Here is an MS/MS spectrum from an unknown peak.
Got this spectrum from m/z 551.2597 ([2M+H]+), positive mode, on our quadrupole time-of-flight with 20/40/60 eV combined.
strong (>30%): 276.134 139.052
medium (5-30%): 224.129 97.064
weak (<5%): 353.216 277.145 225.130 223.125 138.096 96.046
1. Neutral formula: C14H17N3O3
2. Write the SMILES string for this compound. Cc1noc(C)c1C(C)(C)NC(=O)c1cncc(O)c1
3. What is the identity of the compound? N-[2-(3,5-dimethyl-1,2-oxazol-4-yl)propan-2-yl]-5-hydroxypyridine-3-carboxamide
